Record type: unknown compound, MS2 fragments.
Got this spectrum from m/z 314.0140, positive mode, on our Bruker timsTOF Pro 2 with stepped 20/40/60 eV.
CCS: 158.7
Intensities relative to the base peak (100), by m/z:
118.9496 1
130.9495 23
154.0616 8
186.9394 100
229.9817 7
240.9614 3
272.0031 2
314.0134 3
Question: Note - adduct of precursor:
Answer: [M+H]+
Question: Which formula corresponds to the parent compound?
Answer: C11H12BrN3O3
Question: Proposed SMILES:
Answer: Cc1nc(CN(C)C(=O)c2oc(Br)cc2C)no1
